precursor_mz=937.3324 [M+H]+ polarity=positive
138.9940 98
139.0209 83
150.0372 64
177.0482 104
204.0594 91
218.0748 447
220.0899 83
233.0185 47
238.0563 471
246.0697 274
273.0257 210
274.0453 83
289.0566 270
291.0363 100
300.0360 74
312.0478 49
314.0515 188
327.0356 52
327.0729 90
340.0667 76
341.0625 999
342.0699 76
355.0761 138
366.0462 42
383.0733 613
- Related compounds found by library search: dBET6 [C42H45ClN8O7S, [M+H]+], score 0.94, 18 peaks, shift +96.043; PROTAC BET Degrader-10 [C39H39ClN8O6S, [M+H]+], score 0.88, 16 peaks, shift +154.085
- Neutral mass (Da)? 936.3250
- Formula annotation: C48H54Cl2N10O2S2
- Chemical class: Organoheterocyclic compounds > Thienodiazepines
- Enter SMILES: Cc1sc2c(c1C)C(c1ccc(Cl)cc1)=NC(CC(=O)NCCCCCCCCCCNC(=O)CC1N=C(c3ccc(Cl)cc3)c3c(sc(C)c3C)-n3c(C)nnc31)c1nnc(C)n1-2
- Instrument: Orbitrap ID-X
- Which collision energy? NCE 20/45/60 merged
